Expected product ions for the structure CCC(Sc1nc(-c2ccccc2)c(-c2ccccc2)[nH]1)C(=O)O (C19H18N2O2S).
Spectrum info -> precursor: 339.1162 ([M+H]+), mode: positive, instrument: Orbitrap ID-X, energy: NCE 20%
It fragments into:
    252.071 = 13
    253.079 = 2
    293.111 = 3
    321.105 = 10
    339.116 = 100
